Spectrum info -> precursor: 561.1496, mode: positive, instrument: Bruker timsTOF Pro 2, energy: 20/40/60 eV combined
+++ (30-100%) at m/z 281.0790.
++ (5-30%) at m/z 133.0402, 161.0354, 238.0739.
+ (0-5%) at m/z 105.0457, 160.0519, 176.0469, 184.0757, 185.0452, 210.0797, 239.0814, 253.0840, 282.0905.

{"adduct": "[2M+H]+", "formula": "C13H8N6O2", "smiles": "O=c1[nH]c2cccc(-c3nc(-c4ccncn4)no3)c2[nH]1"}
